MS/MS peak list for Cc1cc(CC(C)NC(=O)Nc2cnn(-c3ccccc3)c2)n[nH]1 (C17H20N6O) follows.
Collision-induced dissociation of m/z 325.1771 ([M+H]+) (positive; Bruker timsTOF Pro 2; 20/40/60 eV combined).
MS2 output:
```
123.092 | 100 C7H11N2+
160.088 | 61 C9H10N3+
166.098 | 41 C8H12N3O+
95.061 | 40 C5H7N2+
140.119 | 32 C7H14N3+
106.066 | 10 C7H8N+
186.067 | 7 C10H8N3O+
133.077 | 6
143.061 | 5 C9H7N2+
116.050 | 5
83.061 | 5 C4H7N2+
104.050 | 4 C7H6N+
```
CCS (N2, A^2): 184.9
